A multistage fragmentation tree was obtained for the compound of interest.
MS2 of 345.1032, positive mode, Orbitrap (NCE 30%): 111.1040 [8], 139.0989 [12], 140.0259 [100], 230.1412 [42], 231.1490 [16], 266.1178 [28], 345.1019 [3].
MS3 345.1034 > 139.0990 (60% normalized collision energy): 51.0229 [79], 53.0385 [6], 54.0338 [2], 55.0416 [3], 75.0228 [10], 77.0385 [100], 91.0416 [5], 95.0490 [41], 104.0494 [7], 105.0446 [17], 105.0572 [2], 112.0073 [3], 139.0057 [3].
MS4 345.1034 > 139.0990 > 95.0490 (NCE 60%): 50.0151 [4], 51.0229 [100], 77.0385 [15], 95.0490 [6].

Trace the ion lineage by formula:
C15H22ClN2O3S+ -(C7H9ClNO2S)-> C8H13NO+ -(C2H6N)-> C6H7O+
1. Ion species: [M+H]+
2. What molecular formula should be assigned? C15H21ClN2O3S
3. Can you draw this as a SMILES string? CC1CCN(C(=O)CN(c2ccccc2Cl)S(C)(=O)=O)CC1
